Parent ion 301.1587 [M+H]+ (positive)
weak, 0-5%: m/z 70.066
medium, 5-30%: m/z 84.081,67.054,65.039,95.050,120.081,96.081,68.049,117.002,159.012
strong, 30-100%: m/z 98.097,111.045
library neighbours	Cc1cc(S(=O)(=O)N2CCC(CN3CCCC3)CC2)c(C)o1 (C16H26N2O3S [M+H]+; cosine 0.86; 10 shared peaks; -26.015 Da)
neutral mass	300.1508
candidate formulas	C22H20O (0.0 ppm), C14H24N2O3S (+2.2 ppm), C12H26F2N2S2 (+2.9 ppm), C14H24F4S (-6.9 ppm), C9H22F2N6OS (-9.9 ppm); 28 CHNOPSFCl formulas within 10 ppm
formula	C14H24N2O3S
diagnostic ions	84.081 = tetrahydropyridinium (piperidine type)
smiles	CCNCC1CCN(S(=O)(=O)c2cc(C)oc2C)CC1
name	({1-[(2,5-dimethylfuran-3-yl)sulfonyl]piperidin-4-yl}methyl)(ethyl)amine
instrument	Bruker timsTOF Pro 2
collision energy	60 eV
ccs	168.2
